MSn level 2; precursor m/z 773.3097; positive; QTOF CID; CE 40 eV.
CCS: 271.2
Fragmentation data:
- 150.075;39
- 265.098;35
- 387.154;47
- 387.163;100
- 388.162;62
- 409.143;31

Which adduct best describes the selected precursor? [2M+H]+
Anyone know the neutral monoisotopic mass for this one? 386.1510
What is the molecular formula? C20H23ClN4O2
